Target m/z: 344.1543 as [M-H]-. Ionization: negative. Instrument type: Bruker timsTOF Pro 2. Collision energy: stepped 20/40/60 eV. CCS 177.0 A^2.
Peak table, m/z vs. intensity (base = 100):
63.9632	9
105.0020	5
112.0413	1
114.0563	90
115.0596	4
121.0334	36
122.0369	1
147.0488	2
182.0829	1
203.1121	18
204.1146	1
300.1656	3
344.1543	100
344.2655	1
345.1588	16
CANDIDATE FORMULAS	C15H25FN3O3P (-0.5 ppm), C16H27NO5S (+1.7 ppm), C14H24FN5O2S (-5.5 ppm), C12H18F3N9 (-6.2 ppm), C9H19F4N9O (-9.5 ppm); 47 CHNOPSFCl formulas within 10 ppm
FORMULA	C16H27NO5S
FRAGMENTS	203.1121 C10H19O2S-, 121.0334 C4H9O2S-, 114.0563 C5H8NO2-, 105.0020 C3H5O2S-, 63.9632 O2S-
SMILES	CC(C)C(C(=O)N1CCC(C(=O)O)C1)S(=O)(=O)C1CCCCC1
